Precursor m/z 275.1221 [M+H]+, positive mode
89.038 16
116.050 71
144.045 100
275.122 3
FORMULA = C15H18N2OS
FRAGMENTS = 144.045 C9H6NO+; 116.050 C8H6N+
SMILES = CC1(C)CN(C(=O)c2cccc3[nH]ccc23)CCS1
INSTRUMENT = Bruker timsTOF Pro 2
COLLISION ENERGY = stepped 20/40/60 eV
CCS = 161.0
